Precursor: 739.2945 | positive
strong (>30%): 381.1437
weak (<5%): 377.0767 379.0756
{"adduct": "[2M+Na]+", "formula": "C19H22N2O5", "rdbe": "10", "instrument": "Bruker timsTOF Pro 2", "collision_energy": "stepped 20/40/60 eV", "ccs": "270.3"}
